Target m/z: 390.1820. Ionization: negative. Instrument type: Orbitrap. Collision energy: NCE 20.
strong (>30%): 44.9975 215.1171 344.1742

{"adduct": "[M+HCOO]-", "candidate_formulas": "C22H23N3O (-0.9 ppm), C14H27N5O3S (+1.0 ppm), C11H28FN5O4S (-2.3 ppm), C16H28ClF4N (-2.4 ppm), C10H26F2N7O2P (-4.5 ppm); 17 CHNOPSFCl formulas within 5 ppm", "formula": "C22H23N3O", "smiles": "[nH]1ccc2c(CN(Cc3cccc4[nH]ccc34)C(=O)CCC)cccc12"}
